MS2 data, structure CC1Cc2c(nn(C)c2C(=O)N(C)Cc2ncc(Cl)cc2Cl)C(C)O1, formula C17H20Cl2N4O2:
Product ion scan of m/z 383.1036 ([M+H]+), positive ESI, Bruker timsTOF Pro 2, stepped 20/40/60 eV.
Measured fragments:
+++ above 30% of base peak: 383.1036	193.0978	149.0716
++ 5-30%: 365.0929	216.9943	191.0145	175.0876	159.9724
CCS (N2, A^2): 190.9
